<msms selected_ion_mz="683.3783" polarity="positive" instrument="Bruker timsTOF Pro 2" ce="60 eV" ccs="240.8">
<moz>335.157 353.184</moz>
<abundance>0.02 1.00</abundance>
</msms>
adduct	[2M+Na]+
formula	C19H26N2O3
fragments	353.184 C19H26N2NaO3+
